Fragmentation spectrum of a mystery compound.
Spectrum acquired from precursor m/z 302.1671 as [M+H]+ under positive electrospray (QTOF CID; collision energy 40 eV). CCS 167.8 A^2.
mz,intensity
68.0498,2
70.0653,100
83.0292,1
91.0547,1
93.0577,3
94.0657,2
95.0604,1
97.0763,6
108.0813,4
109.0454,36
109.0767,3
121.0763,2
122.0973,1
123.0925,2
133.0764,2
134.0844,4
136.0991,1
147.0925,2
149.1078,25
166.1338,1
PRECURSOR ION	C17H21FN3O+
FRAGMENTS	149.1078 C9H13N2+, 109.0454 C7H6F+, 108.0813 C7H10N+, 97.0763 C5H9N2+, 93.0577 C6H7N+, 70.0653 C4H8N+
DIAGNOSTIC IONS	109.0454 = fluorobenzyl; 70.0653 = pyrrolinium (proline/pyrrolidine immonium)
FORMULA	C17H20FN3O
GROUPS	amide; benzene ring; pyrrolidine; pyrazole; aryl fluoride
SMILES	Cc1n[nH]c(C)c1C1CCCN1C(=O)Cc1cccc(F)c1
NAME	1-[2-(3,5-dimethyl-1H-pyrazol-4-yl)pyrrolidin-1-yl]-2-(3-fluorophenyl)ethan-1-one
